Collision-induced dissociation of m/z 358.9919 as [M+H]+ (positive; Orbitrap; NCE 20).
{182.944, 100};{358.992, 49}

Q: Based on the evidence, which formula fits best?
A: C17H11BrO4
Q: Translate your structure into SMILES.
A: Cc1cc(=O)oc2ccc(OC(=O)c3ccccc3Br)cc12
